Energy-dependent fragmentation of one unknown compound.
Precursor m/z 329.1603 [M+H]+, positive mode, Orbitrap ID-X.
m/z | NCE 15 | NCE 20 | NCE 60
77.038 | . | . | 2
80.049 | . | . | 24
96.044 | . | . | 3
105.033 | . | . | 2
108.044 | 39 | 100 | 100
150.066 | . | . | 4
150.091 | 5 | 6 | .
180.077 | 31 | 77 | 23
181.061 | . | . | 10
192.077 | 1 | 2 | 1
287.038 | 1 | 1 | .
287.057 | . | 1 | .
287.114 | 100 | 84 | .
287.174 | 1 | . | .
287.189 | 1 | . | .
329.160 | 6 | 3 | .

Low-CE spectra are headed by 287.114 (C14H15N4O3+); high-CE spectra are headed by 108.044 (C6H6NO+).
- Assigned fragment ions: 287.114 C14H15N4O3+, 180.077 C8H10N3O2+, 108.044 C6H6NO+, 80.049 C5H6N+
- Identify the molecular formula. C17H20N4O3
- Tentative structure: CC(C)Oc1ncccc1CNC(=O)c1cc2c(nn1)CCOC2
